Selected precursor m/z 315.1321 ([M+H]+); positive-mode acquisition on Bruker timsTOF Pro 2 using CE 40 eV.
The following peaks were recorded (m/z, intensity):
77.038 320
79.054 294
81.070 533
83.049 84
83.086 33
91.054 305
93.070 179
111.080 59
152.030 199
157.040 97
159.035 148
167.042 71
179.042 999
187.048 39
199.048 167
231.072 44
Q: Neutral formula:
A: C15H17F3N2O2
Q: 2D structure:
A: N(CC1(CCO)CCOC1)c1cc(C#N)ccc1C(F)(F)F
